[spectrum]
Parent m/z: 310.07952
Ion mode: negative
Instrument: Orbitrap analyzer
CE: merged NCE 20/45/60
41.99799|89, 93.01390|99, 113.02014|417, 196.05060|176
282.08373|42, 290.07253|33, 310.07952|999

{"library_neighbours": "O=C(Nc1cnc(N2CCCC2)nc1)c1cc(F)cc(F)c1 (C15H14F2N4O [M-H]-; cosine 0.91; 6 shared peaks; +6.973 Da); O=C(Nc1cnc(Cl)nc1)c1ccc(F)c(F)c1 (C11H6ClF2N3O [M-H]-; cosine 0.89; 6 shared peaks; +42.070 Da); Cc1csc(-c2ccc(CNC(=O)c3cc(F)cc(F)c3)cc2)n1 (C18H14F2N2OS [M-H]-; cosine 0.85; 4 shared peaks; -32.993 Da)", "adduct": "[M-H]-", "formula": "C17H11F2N3O", "fragments": "290.07253 C17H9FN3O-; 282.08373 C16H10F2N3-; 196.05060 C11H6N3O-; 113.02014 C6H3F2-; 93.01390 C6H2F-; 41.99799 CNO-", "rdbe": "13", "smiles": "O=C(Nc1cnc(-c2ccccc2)nc1)c1ccc(F)c(F)c1"}
